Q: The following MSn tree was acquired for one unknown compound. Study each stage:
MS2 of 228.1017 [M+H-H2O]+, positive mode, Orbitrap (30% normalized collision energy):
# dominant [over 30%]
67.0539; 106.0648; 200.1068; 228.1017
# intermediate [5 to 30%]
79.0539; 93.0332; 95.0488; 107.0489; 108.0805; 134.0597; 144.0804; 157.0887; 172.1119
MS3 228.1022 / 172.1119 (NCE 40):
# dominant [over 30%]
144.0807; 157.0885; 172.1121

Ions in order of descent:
C14H14NO2+, minus C2O2 gives C12H14N+
1. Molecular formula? C14H15NO3
2. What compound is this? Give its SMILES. C(=O)(O)c1cc(NC(=O)C2CC=CC2)ccc1C
